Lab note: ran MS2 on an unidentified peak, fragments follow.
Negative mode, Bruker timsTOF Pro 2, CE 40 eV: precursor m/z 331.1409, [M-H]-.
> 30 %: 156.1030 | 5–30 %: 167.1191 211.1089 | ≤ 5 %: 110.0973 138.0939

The [M-H]- assignment implies a neutral mass of 331.1409 + 1.0073 = 332.1482 Da.
A 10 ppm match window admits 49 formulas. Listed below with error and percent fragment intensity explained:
C16H20N4O4 -0.8 ppm, 100%
C11H21ClN8O2 +1.7 ppm, 100%
C10H21N8O3P +2.3 ppm, 100%
C13H21FN4O5 -4.3 ppm, 100%
C12H16N10O2 +7.2 ppm, 100%
Fragment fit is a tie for C16H20N4O4 and C12H16N10O2. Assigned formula C16H20N4O4 (-0.8 ppm, RDBE 9).
MS2 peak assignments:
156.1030 C8H14NO2-, loss of C8H5N3O2
138.0939 C8H12NO-, loss of C8H7N3O3
110.0973 C7H12N-, loss of C9H7N3O4
Annotation: O=C(O)CCC1CCCCN1C(=O)Cn1nc2ccccn2c1=O, C16H20N4O4
